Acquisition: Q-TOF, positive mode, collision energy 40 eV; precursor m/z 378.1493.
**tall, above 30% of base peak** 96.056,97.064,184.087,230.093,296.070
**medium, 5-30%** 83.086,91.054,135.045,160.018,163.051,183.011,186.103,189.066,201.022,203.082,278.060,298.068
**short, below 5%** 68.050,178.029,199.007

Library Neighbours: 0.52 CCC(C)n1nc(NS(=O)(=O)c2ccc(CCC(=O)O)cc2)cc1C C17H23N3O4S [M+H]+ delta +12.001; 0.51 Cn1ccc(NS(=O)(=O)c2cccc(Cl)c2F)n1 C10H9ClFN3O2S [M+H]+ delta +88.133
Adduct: [M+H]+
Neutral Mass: 377.1409
Formula: C18H23N3O4S
Precursor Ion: C18H24N3O4S+
Rdbe: 9
Smiles: Cc1cc(NS(=O)(=O)c2ccc(CC(=O)O)cc2)nn1C1CCCCC1
